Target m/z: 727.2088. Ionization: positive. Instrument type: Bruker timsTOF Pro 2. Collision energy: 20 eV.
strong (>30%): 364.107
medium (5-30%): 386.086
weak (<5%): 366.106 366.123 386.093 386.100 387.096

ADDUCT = [2M+H]+
FORMULA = C15H17N5O4S
